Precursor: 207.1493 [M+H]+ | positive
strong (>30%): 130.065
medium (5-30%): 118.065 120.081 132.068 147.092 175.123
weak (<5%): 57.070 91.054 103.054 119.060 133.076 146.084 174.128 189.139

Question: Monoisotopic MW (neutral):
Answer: 206.1419
Question: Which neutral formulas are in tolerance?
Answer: C12H18N2O (+0.5 ppm)
Question: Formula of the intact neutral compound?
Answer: C12H18N2O
Question: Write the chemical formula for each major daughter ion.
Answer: 175.123 C11H15N2+; 130.065 C9H8N+; 120.081 C8H10N+
Question: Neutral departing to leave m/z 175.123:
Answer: CH4O
Question: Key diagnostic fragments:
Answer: 57.070 = butyl cation
Question: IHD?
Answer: 5
Question: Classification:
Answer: Benzene and substituted derivatives / Toluenes
Question: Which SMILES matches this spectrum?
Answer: CCCCc1ccc(N=CNO)c(C)c1
Question: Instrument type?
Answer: Orbitrap ID-X
Question: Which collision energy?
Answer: NCE 60
